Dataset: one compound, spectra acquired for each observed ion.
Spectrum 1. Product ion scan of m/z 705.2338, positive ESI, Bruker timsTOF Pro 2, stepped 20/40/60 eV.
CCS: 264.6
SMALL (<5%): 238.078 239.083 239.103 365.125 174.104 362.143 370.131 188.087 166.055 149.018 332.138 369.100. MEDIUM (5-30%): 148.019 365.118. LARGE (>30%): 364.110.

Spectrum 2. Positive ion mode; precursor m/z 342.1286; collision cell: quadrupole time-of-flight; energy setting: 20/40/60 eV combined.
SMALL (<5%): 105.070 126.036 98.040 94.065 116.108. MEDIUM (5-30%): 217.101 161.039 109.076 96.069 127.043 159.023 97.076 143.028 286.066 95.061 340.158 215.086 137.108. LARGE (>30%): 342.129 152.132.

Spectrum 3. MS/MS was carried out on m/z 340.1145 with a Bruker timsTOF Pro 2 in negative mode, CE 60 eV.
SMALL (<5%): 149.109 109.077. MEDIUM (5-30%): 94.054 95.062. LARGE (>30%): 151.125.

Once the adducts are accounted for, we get 341.1223 from 705.2338 as [2M+Na]+, 341.1213 from 342.1286 as [M+H]+, 341.1218 from 340.1145 as [M-H]-.
FORMULA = C15H20FN3O3S
FRAGMENTS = from the [M-H]- precursor, 149.109 C9H13N2-, 95.062 C5H7N2-, 94.054 C5H6N2-
SMILES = O=S(=O)(Nc1c(O)cccc1F)c1c(C)nn(CC(C)C)c1C
